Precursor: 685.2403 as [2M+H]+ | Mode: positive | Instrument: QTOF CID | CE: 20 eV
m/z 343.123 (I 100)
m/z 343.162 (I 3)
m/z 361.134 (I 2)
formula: C17H18N4O2S
